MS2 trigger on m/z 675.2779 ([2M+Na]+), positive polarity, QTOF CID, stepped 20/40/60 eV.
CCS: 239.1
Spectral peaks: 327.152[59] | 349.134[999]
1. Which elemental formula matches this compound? C16H20F2N2O3
